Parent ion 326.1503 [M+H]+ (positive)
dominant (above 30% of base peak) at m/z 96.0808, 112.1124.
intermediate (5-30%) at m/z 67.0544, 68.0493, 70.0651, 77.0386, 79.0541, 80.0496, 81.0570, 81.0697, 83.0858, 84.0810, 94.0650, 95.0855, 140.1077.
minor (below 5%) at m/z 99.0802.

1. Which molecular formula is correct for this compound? C18H19N3O3
2. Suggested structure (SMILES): O=C1CCCCCCN1Cc1nc(-c2cc3ccccc3o2)no1
3. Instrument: Bruker timsTOF Pro 2
4. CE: 60 eV
5. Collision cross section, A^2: 177.2
